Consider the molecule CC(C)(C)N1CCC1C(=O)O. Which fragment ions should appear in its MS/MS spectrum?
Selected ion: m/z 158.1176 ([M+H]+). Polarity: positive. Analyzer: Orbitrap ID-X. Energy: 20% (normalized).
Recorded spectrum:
102.055	100	C4H8NO2+
158.118	30	C8H16NO2+
56.049	25	C3H6N+
57.070	17	C4H9+
80.024	12
